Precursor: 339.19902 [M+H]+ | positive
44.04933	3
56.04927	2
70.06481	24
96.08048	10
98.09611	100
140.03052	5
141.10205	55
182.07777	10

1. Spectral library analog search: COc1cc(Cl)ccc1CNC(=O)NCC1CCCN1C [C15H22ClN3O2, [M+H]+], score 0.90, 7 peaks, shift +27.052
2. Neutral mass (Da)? 338.1918
3. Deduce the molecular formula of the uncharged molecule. C17H24F2N4O
4. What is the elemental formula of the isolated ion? C17H25F2N4O+
5. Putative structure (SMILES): CN1CCCC1CNC(=O)NC1CCN(c2ccc(F)cc2F)C1
6. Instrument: Orbitrap ID-X
7. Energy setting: 60% (normalized)
